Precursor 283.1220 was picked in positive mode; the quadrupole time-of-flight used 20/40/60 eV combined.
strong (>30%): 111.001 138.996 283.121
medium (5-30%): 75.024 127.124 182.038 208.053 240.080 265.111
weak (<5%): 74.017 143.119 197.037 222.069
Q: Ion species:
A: [M+H]+
Q: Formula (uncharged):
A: C14H19ClN2O2
Q: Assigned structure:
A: CC(O)CN1CCN(C(=O)c2ccc(Cl)cc2)CC1
